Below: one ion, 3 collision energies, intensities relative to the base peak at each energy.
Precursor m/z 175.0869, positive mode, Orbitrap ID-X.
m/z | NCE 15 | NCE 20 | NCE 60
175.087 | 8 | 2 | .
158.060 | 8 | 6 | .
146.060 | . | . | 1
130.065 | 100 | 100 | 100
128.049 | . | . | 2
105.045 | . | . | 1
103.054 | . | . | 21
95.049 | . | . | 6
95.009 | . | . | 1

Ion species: [M+H]+
Peak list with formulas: 130.065 C9H8N+
Give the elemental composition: C10H10N2O
Connectivity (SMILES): NC(=O)Cc1c[nH]c2ccccc12
Known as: indole-3-acetamide
